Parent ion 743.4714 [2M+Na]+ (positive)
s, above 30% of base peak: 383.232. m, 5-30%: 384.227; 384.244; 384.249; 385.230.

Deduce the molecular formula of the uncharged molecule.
C21H32N2O3
Instrument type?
Bruker timsTOF Pro 2
Collision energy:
60 eV
Collision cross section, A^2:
283.7
